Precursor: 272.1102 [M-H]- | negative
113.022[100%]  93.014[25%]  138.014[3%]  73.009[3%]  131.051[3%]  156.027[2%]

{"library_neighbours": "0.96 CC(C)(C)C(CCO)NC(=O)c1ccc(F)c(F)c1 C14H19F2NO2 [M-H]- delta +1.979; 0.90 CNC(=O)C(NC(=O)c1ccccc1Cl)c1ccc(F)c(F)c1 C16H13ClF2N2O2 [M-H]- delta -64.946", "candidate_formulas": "C13H17F2NO3 (-0.6 ppm), C8H15N7O4 (-3.9 ppm), C6H14F3N7O2 (+5.0 ppm); 20 CHNOPSFCl formulas within 10 ppm", "formula": "C13H17F2NO3", "precursor_ion": "C13H16F2NO3-", "fragments": "138.014 C7H2F2N-; 113.022 C6H3F2-; 93.014 C6H2F-; 73.009 C6H-", "smiles": "COCC(C)(CCO)NC(=O)c1ccc(F)c(F)c1", "instrument": "Bruker timsTOF Pro 2", "collision_energy": "40 eV", "ccs": "169.7"}
